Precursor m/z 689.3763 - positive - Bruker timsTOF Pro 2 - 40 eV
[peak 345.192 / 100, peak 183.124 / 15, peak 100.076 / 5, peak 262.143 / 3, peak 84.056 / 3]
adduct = [2M+H]+
neutral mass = 344.1848
formula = C18H24N4O3
smiles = CCOc1ccc(CC(=O)N2CC(OC)CC2c2nncn2C)cc1
